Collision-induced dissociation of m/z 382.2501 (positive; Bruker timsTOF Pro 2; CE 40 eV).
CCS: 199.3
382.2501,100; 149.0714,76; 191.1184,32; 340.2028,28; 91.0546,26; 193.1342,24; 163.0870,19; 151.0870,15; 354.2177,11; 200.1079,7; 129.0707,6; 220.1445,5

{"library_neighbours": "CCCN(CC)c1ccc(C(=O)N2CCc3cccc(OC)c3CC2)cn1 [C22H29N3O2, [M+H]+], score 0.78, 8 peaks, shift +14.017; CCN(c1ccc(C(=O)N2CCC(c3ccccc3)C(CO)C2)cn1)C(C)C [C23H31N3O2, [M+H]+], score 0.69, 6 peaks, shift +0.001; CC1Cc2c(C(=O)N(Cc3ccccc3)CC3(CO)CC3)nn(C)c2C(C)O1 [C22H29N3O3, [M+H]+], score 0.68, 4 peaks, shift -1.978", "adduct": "[M+H]+", "formula": "C23H31N3O2", "precursor_ion": "C23H32N3O2+", "fragments": "354.2177 C21H28N3O2+; 340.2028 C20H26N3O2+; 193.1342 C11H17N2O+; 191.1184 C11H15N2O+; 163.0870 C9H11N2O+; 151.0870 C8H11N2O+; 149.0714 C8H9N2O+; 91.0546 C7H7+", "rdbe": "10", "groups": "amide; alcohol; benzene ring; pyridine; piperidine", "smiles": "CCCN(CC)c1ccc(C(=O)N2CCCC(CO)(c3ccccc3)C2)cn1"}
